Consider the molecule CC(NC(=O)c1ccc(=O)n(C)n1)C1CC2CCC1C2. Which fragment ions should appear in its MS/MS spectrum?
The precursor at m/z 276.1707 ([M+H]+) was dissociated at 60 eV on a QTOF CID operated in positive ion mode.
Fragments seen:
154.0628 [8] / 111.0566 [15] / 94.0294 [3] / 93.0443 [2] / 84.0454 [4] / 83.0624 [4]
81.0703 [100] / 81.0331 [3] / 80.0126 [10] / 79.0541 [59] / 77.0384 [14] / 67.0542 [35]
66.0455 [3] / 66.0340 [4] / 65.0365 [2]
CCS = 175.8
